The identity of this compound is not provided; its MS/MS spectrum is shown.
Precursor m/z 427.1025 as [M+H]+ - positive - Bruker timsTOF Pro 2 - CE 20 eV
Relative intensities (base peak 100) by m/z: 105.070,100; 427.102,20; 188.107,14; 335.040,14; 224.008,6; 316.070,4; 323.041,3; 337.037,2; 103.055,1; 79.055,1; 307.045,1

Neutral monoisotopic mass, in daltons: 426.0943. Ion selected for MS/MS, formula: C22H24BrN2O2+. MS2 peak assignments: 335.040 C15H16BrN2O2+, 224.008 C10H11BrN+, 188.107 C12H14NO+, 105.070 C8H9+. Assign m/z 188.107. C12H14NO+. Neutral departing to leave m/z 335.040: C7H8. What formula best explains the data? C22H23BrN2O2. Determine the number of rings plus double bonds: 12. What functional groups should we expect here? amide; lactam; benzene ring; aryl bromide. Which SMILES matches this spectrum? Cc1ccc(CN2C(=O)CCC2C(=O)Nc2cc3c(cc2Br)CCC3)cc1. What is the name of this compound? N-(6-bromo-2,3-dihydro-1H-inden-5-yl)-1-[(4-methylphenyl)methyl]-5-oxopyrrolidine-2-carboxamide.
